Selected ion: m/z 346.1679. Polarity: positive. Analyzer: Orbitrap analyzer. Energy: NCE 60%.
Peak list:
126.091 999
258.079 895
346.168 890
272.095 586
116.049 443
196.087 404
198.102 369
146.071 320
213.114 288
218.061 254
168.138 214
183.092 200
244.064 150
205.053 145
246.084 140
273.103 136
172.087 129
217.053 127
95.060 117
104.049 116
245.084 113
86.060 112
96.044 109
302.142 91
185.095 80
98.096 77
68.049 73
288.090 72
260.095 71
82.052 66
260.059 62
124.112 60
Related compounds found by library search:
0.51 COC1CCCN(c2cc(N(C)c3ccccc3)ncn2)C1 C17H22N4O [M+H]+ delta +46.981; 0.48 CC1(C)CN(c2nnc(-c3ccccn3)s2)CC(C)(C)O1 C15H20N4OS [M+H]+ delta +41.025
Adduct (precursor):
[M+H]+
Which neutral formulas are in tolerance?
C19H24ClN3O (-0.5 ppm), C14H21F2N5O3 (-1.8 ppm), C16H25ClFN3O2 (-3.8 ppm), C12H21ClFN9 (+4.0 ppm); 22 CHNOPSFCl formulas within 5 ppm
Formula:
C19H24ClN3O
Annotated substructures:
benzene ring, morpholine, pyrimidine, aryl chloride
SMILES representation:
CCCCc1c(C)nc(-c2ccc(Cl)cc2)nc1N1CCOCC1
